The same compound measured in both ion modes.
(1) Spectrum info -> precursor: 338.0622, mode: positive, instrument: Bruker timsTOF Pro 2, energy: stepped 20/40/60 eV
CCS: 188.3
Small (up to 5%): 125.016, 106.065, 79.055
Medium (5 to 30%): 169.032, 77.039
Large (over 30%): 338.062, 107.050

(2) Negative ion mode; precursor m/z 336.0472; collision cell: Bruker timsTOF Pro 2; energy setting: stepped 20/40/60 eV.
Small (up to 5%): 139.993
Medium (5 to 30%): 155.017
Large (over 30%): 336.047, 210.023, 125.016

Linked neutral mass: 337.0549 from 338.0622 as [M+H]+, 337.0545 from 336.0472 as [M-H]-
1. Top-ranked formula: C16H16ClNO3S
2. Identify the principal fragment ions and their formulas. from the [M-H]- precursor, 210.023 C9H8NO3S-, 155.017 C7H7O2S-, 125.016 C7H6Cl-
3. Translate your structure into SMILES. CS(=O)(=O)c1ccc(CNC(=O)Cc2ccc(Cl)cc2)cc1
